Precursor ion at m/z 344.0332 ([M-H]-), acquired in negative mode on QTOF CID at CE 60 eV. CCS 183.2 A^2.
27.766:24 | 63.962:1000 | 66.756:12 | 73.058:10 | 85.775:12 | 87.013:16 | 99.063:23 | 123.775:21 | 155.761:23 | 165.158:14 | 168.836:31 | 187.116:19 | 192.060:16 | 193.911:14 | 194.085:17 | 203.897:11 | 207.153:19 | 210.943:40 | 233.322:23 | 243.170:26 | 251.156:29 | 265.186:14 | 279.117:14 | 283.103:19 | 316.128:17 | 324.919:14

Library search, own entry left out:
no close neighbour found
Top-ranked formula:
C15H14ClF2NO2S
Degrees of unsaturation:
8
Any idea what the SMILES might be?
CS(=O)(=O)Cc1cc(F)ccc1NCc1cc(Cl)ccc1F
